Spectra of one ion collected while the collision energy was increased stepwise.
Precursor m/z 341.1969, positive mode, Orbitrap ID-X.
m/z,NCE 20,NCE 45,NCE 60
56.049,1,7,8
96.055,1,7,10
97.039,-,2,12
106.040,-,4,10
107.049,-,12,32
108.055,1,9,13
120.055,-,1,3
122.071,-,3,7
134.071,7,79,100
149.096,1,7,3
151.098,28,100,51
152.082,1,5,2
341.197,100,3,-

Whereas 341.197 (C19H25N4O2+) is the most intense fragment under gentle conditions, 134.071 (C7H8N3+) prevails under harsh ones.
Q: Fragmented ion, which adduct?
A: [M+H]+
Q: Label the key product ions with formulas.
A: 151.098 C7H11N4+, 134.071 C7H8N3+, 108.055 C5H6N3+, 107.049 C7H7O+, 106.040 C5H4N3+, 97.039 C4H5N2O+
Q: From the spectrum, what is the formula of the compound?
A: C19H24N4O2
Q: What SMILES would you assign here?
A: CCCOc1ccc(CCC(=O)N2CC(Nc3ncccn3)C2)cc1
